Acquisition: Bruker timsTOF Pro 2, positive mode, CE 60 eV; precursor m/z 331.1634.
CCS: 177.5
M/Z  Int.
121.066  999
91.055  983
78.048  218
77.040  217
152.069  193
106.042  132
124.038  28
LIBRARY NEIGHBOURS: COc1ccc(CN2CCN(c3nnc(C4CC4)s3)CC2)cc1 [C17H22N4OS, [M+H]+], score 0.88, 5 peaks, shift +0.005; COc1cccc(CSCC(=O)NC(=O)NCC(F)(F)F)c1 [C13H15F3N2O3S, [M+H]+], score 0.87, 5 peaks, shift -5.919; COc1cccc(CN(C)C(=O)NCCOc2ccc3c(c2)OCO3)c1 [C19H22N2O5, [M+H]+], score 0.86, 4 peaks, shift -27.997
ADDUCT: [M+H]+
FORMULA: C16H21F3N2O2
SMILES: COc1cccc(CNC2CCC(C(F)(F)F)N(C(C)=O)C2)c1
